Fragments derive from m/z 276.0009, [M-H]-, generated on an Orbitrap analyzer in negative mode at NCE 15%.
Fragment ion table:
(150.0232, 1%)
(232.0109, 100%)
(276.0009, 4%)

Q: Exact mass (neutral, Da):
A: 277.0079
Q: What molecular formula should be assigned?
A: C9H11NO5S2
Q: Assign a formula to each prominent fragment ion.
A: 232.0109 C8H10NO3S2-
Q: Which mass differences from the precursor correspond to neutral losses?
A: CO2 (carbon dioxide) to 232.0109
Q: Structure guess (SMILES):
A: O=C(O)c1ccc(S(=O)(=O)N2CCOCC2)s1
